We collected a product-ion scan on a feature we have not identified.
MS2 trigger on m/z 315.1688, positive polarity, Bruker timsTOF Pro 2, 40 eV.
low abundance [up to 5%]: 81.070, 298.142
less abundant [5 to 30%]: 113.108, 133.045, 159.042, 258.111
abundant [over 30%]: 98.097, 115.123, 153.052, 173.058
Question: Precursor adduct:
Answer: [M+H]+
Question: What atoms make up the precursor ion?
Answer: C16H22F3N2O+
Question: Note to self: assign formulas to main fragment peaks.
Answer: 298.142 C16H19F3NO+, 258.111 C13H15F3NO+, 173.058 C9H8F3+, 159.042 C8H6F3+, 133.045 C9H6F+, 115.123 C6H15N2+, 113.108 C6H13N2+, 98.097 C6H12N+
Question: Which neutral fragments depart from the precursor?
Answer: H3N (ammonia) to 298.142
Question: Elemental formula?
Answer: C16H21F3N2O
Question: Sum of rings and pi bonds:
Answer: 6
Question: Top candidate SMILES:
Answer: CC1CN(C(=O)CCc2ccc(C(F)(F)F)cc2)CC(C)N1
Question: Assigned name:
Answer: 1-(3,5-dimethylpiperazin-1-yl)-3-[4-(trifluoromethyl)phenyl]propan-1-one
